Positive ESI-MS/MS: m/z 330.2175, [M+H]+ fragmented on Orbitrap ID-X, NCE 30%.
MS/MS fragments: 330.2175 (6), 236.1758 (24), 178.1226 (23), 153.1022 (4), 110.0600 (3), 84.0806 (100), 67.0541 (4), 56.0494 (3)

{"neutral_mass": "329.2103", "formula": "C19H27N3O2", "fragments": "236.1758 C13H22N3O+, 178.1226 C11H16NO+, 84.0806 C5H10N+", "groups": "amide; pyrrolidine", "smiles": "CC(C)(C)c1ccc(OCC2CCN(C(=O)C3CC=CC3)C2)nn1"}
